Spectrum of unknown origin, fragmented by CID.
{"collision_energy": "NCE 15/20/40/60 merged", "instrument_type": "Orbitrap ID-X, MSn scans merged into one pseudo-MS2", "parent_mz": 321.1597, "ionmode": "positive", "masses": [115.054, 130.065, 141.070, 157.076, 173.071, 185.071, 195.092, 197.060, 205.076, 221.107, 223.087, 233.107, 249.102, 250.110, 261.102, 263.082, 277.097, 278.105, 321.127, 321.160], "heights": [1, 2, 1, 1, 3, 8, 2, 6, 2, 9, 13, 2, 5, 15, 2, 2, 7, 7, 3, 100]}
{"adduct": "[M+H]+", "precursor_ion": "C20H21N2O2+", "formula": "C20H20N2O2", "groups": "benzene ring; pyridine", "smiles": "CCCCc1c(O)cc(-c2ccncc2)n(-c2ccccc2)c1=O", "name": "3-butyl-1-phenyl-4-hydroxy-2(1H)-4',6-bipyridin-2-one"}
